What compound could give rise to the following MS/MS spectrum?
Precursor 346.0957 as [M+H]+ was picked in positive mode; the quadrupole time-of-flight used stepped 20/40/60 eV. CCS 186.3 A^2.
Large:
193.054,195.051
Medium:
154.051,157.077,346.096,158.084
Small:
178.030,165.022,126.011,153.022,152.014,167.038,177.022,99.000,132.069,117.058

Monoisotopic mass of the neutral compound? 345.0880
What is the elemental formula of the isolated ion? C17H17ClN3O3+
Assigned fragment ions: 193.054 C10H10ClN2+, 157.077 C10H9N2+, 154.051 C7H8NO3+
The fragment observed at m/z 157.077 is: C10H9N2+
Product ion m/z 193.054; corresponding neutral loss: C7H7NO3
Give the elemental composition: C17H16ClN3O3
Double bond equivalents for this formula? 11
Detected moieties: ester; benzene ring; pyridine; imidazole; aryl chloride
Inferred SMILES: CC(OC(=O)c1ccn(C)c(=O)c1)c1nc2cc(Cl)ccc2n1C
